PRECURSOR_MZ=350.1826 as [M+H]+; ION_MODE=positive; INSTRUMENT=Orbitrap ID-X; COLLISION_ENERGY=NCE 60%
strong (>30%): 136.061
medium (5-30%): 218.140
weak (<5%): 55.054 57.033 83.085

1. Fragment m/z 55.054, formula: C4H7+
2. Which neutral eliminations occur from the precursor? C5H8O4 (an anhydropentose) to 218.140
3. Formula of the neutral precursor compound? C16H23N5O4
4. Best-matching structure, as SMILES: OCC1OC(n2cnc3c(NC4CCCCC4)ncnc32)C(O)C1O
5. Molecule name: N6-Cyclohexyladenosine
